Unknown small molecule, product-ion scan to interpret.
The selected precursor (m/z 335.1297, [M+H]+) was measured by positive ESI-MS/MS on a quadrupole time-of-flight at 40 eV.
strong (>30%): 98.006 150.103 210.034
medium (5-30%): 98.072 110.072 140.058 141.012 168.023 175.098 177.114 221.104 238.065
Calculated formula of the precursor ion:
C14H19N6O2S+
Proposed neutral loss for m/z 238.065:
C4H7N3
State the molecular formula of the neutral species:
C14H18N6O2S
Give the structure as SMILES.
Cn1ccc(N2CCCC(NC(=O)NCc3nccs3)C2=O)n1
